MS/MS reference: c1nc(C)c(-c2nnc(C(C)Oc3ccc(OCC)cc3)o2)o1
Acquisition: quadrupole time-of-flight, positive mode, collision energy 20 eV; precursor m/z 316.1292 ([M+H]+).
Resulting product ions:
(110.0242 21%)
(138.0678 7%) [C6H8N3O+]
(165.0916 5%) [C10H13O2+]
(178.0617 100%) [C8H8N3O2+]
(316.1299 7%) [C16H18N3O4+]
